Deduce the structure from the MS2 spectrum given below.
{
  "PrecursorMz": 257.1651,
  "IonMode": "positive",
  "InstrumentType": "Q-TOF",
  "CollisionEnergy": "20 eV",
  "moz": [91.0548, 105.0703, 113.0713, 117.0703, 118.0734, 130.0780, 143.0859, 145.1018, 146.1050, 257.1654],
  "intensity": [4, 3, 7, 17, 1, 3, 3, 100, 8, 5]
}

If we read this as [M+H]+, the neutral should be 257.1651 - 1.0073 = 256.1578 Da.
Searched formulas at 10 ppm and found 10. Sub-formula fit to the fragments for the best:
C16H20N2O +1.0 ppm, 94%
C6H18F2N8O +2.6 ppm, 87%
C9H17FN8 +7.0 ppm, 89%
Fragment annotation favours C16H20N2O, with a +1.0 ppm error and RDBE of 8.
Product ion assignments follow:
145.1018 C11H13+, loss of C5H8N2O
143.0859 C11H11+, loss of C5H10N2O
117.0703 C9H9+, loss of C7H12N2O
113.0713 C5H9N2O+, loss of C11H12
91.0548 C7H7+, loss of C9H14N2O
Annotation: c1(C)cc(CNC2CC(C)(c3ccccc3)C2)on1, C16H20N2O
